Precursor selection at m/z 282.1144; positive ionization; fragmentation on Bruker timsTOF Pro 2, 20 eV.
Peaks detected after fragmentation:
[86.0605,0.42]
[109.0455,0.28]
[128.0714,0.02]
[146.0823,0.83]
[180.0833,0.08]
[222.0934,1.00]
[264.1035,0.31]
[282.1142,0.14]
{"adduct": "[M+H]+", "formula": "C14H16FNO4", "smiles": "O=C(O)CC1COCCN1C(=O)Cc1cccc(F)c1"}
